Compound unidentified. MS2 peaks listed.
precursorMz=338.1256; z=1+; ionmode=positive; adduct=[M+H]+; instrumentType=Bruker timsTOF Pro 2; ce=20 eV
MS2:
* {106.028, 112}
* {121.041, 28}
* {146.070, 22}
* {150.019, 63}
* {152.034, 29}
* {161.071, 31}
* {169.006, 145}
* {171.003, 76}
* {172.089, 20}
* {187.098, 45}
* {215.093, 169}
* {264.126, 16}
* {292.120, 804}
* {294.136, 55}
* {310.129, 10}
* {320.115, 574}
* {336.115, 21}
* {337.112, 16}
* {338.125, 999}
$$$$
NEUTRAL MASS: 337.1175
FORMULA: C17H15N5O3
RDBE: 13
GROUPS: carboxylic acid; amide; aniline nitrogen; nitrile; pyridine; piperazine
SMILES: N#Cc1cccnc1N1CCN(C(=O)c2ccc(C(=O)O)nc2)CC1
